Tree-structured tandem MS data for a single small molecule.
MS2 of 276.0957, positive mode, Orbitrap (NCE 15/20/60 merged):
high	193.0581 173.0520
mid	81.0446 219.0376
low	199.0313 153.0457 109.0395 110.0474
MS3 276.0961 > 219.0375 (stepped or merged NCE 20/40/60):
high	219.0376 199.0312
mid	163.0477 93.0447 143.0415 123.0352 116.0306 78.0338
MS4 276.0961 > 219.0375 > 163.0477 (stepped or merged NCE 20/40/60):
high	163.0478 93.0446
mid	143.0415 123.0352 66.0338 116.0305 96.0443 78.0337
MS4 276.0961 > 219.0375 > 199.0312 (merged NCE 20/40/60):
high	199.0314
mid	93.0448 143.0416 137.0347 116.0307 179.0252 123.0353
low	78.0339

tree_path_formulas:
C11H13F3N3O2+ -(C3H7N)-> C8H6F3N2O2+ -(C2O2)-> C6H6F3N2+
C11H13F3N3O2+ -(C3H7N)-> C8H6F3N2O2+ -(FH)-> C8H5F2N2O2+
Ion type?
[M+H]+
Anyone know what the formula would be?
C11H12F3N3O2
Proposed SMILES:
O=C(Nc1cccn(CC(F)(F)F)c1=O)NC1CC1
